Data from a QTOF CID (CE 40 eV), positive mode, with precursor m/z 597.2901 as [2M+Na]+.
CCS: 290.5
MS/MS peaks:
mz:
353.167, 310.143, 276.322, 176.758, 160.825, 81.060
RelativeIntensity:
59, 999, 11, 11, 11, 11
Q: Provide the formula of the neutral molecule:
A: C17H21NO3
Q: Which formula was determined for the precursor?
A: C34H42N2NaO6+
